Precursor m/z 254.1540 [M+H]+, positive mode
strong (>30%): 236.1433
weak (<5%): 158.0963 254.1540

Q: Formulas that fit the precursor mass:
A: C17H19NO (+0.2 ppm), C9H23N3O3S (+2.8 ppm), C14H20FNO2 (-4.3 ppm); 5 CHNOPSFCl formulas within 5 ppm
Q: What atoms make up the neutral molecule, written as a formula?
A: C17H19NO
Q: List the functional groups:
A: alcohol, secondary amine, benzene ring, pyrrolidine
Q: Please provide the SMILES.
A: OC(c1ccccc1)(c1ccccc1)C1CCCN1
Q: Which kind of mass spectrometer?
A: Orbitrap ID-X
Q: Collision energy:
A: NCE 20
